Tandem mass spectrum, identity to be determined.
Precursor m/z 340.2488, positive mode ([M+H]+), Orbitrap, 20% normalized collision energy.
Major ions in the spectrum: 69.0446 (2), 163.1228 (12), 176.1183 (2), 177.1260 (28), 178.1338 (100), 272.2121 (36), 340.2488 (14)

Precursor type [M+H]+; M(neutral) = 340.2488 - 1.0073 = 339.2415 Da.
Of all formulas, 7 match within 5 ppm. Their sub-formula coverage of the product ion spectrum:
C12H33N7O2S -0.4 ppm, 0%
C19H33NO4 +1.7 ppm, 0%
C16H34FNO5 -1.7 ppm, 0%
C20H29N5 -2.3 ppm, 100%
C13H34N5O3P +4.7 ppm, 20%
Selected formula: C20H29N5 (error -2.3 ppm, RDBE 9).
Explained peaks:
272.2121 C17H26N3+, loss of C3H4N2
178.1338 C10H16N3+, loss of C10H14N2
177.1260 C10H15N3+, loss of C10H15N2
163.1228 C10H15N2+, loss of C10H15N3
Final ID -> c1cc(CNC(c2ncc[nH]2)C2CCCCC2)cc(N2CCCC2)n1 | C20H29N5
